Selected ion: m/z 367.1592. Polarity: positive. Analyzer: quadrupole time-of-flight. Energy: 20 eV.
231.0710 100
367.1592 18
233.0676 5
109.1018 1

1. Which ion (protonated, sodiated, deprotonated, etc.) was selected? [M+H]+
2. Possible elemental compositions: C16H25ClF2N2O3 (-0.7 ppm), C20H22N4OS (+1.3 ppm), C9H24F2N6O5S (+6.1 ppm); 81 CHNOPSFCl formulas within 10 ppm
3. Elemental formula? C20H22N4OS
4. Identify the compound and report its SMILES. CSc1nn(-c2ccccc2)c(NC(=O)CC2CC3CCC2C3)c1C#N
5. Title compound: 2-{bicyclo[2.2.1]heptan-2-yl}-N-[4-cyano-3-(methylsulfanyl)-1-phenyl-1H-pyrazol-5-yl]acetamide
